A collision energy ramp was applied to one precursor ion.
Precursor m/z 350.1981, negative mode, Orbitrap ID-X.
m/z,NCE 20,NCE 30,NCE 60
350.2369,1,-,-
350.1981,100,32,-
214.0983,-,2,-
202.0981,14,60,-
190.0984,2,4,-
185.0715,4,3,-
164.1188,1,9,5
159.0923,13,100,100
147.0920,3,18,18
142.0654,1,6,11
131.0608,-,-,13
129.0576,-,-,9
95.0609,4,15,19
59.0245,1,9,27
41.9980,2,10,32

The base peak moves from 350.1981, C20H24N5O-, at the lowest energy to 159.0923, C10H11N2-, at the highest.
{"adduct": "[M-H]-", "fragments": "202.0981 C11H12N3O-, 159.0923 C10H11N2-, 147.0920 C9H11N2-, 142.0654 C10H8N-, 131.0608 C8H7N2-, 95.0609 C5H7N2-, 59.0245 CH3N2O-, 41.9980 CNO-", "formula": "C20H25N5O", "smiles": "C(=O)(NCCc1c[nH]c2ccccc12)N1CCCC1c1c(C)n[nH]c1C"}
